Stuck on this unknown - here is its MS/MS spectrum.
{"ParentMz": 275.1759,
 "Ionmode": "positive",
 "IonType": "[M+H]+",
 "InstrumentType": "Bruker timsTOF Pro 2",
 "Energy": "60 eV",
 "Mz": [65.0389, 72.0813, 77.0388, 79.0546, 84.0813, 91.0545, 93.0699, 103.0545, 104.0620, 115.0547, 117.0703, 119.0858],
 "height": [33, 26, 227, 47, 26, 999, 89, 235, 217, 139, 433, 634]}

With [M+H]+ as the ion type, we get M = 275.1759 - 1.0073 = 274.1686.
Filtering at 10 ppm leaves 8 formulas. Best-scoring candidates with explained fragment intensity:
C9H22N8S -0.7 ppm, 74%
C16H22N2O2 +1.8 ppm, 100%
C11H23ClN6 +4.9 ppm, 7%
C9H19FN8O +7.4 ppm, 74%
Most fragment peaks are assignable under C16H22N2O2, so it is kept (+1.8 ppm, RDBE 7).
Candidate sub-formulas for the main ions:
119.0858 C9H11+, loss of C7H12N2O2
117.0703 C9H9+, loss of C7H14N2O2
103.0545 C8H7+, loss of C8H16N2O2
91.0545 C7H7+, loss of C9H16N2O2; benzyl/tropylium
77.0388 C6H5+, loss of C10H18N2O2; phenyl
Parts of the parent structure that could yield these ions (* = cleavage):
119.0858 *C(C)c1ccccc1C
117.0703 *C(C)c1ccccc1C
91.0545 *c1ccccc1C
77.0388 *c1ccccc1*
Compound: Cc1ccccc1C(C)C(=O)N1CC(=O)NCC1(C)C; Formula: C16H22N2O2
